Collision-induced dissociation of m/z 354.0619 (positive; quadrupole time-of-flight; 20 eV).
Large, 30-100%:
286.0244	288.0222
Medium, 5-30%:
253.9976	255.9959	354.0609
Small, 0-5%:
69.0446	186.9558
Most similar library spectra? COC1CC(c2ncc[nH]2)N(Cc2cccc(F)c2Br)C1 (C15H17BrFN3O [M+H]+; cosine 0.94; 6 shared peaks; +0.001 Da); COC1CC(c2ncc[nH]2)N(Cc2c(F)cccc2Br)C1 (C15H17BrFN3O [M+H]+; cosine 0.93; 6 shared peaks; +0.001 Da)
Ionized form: [M+H]+
Empirical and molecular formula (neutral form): C15H17BrFN3O
What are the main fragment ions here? 286.0244 C12H14BrFNO+, 253.9976 C11H10BrFN+, 69.0446 C3H5N2+
Which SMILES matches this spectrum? COC1CC(c2ncc[nH]2)N(Cc2cccc(Br)c2F)C1
